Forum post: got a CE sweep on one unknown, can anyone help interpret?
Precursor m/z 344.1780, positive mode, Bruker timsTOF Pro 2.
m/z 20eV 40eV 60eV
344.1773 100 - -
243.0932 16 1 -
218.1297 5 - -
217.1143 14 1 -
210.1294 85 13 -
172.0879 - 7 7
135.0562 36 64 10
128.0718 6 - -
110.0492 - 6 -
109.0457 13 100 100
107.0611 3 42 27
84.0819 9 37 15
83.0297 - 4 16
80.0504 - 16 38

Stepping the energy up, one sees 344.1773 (C19H23FN3O2+) lose its lead to 109.0457 (C7H6F+).
ADDUCT	[M+H]+
FORMULA	C19H22FN3O2
SMILES	N1(C(=O)c2c[nH]nc2C2CC2)CCCC(OCc2ccccc2F)C1
NAME	(3S)-1-(3-cyclopropyl-1H-pyrazole-4-carbonyl)-3-[(2-fluorophenyl)methoxy]piperidine
